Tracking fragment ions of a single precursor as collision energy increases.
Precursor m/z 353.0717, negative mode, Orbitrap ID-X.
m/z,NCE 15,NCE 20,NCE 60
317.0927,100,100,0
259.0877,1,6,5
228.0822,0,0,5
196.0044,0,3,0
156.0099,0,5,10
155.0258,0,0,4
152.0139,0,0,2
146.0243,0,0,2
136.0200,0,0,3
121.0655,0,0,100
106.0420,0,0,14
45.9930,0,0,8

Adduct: [M+Cl]-
Fragments: 121.0655 C8H9O-
Formula: C16H15FN2O4
Smiles: CCc1ccc(OCC(=O)Nc2ccc(F)c([N+](=O)[O-])c2)cc1
